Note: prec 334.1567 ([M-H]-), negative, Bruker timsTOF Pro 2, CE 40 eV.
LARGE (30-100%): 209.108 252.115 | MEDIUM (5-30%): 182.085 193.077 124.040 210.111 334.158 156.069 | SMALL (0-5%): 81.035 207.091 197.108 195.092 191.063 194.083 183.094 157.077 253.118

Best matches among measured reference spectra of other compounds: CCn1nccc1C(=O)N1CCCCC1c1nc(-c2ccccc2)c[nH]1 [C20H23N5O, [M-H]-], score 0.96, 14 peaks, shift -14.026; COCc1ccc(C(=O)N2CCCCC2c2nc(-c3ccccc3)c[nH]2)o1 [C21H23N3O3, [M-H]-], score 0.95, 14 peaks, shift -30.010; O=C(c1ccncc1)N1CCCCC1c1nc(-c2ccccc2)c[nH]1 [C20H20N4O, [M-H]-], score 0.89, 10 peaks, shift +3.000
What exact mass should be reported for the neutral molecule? 335.1634
Which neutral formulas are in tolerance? C11H23FN7O2P (+1.5 ppm), C17H22FN3O3 (-1.6 ppm), C20H21N3O2 (+1.8 ppm), C12H22F5N3O2 (+2.3 ppm), C14H23F2N3O4 (-5.0 ppm); 36 CHNOPSFCl formulas within 10 ppm
Top-ranked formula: C20H21N3O2
Fragment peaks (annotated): 252.115 C15H14N3O-; 209.108 C14H13N2-; 207.091 C14H11N2-; 193.077 C13H9N2-; 182.085 C12H10N2-; 156.069 C10H8N2-; 124.040 C6H6NO2-; 81.035 C5H5O-
Structural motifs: amide, benzene ring, piperidine, furan, imidazole
What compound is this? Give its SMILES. Cc1ccoc1C(=O)N1CCCCC1c1nc(-c2ccccc2)c[nH]1
What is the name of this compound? 1-(3-methylfuran-2-carbonyl)-2-(4-phenyl-1H-imidazol-2-yl)piperidine
